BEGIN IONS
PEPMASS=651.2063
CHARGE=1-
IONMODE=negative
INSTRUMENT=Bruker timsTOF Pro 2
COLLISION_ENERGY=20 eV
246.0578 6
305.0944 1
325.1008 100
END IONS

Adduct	[2M-H]-
Formula	C15H16F2N2O4
Smiles	CC(=O)NC(CC(=O)NC1(C(=O)O)CC1)c1c(F)cccc1F
Name	1-[3-(2,6-difluorophenyl)-3-acetamidopropanamido]cyclopropane-1-carboxylic acid
